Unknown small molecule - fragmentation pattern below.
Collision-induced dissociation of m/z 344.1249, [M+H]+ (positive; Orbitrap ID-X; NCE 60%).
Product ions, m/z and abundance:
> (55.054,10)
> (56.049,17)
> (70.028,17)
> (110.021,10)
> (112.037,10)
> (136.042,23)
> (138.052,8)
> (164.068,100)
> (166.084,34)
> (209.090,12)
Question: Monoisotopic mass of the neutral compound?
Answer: 343.1177
Question: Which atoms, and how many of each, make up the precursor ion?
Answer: C12H21F3N3O3S+
Question: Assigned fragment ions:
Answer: 209.090 C8H12F3N2O+, 166.084 C7H11F3N+, 164.068 C7H9F3N+, 136.042 C4H10NO2S+, 110.021 C3H3F3N+, 70.028 C3H4NO+, 56.049 C3H6N+, 55.054 C4H7+
Question: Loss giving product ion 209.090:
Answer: C4H9NO2S
Question: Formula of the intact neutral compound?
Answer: C12H20F3N3O3S
Question: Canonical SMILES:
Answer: O=C(NCC1CCN(CC(F)(F)F)C1)N1CCS(=O)(=O)CC1
